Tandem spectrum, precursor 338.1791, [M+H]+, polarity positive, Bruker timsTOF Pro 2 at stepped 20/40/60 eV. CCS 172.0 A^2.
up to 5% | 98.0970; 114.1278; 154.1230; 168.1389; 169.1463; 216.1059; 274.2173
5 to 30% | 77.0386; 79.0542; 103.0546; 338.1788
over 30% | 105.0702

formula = C18H27NO3S
groups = amide, benzene ring, piperidine
smiles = Cc1ccccc1CS(=O)(=O)C(C)C(=O)N1CC(C)CC(C)C1
